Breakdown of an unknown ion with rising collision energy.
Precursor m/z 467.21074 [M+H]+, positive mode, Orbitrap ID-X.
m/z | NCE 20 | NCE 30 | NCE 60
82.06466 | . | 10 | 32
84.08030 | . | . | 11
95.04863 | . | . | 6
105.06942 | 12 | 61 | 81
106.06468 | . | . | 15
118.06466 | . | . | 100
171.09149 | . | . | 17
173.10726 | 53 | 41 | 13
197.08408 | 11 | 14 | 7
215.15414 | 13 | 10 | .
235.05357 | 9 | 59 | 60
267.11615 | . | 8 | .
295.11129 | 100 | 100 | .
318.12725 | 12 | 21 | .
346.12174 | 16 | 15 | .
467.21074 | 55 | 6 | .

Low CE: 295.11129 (C14H19N2O3S+) most intense. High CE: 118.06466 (C8H8N+) most intense.
formula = C25H30N4O3S
smiles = Cc1nn(-c2ccccc2)c(C)c1S(=O)(=O)N1CCC(C(=O)NCCc2ccccc2)CC1
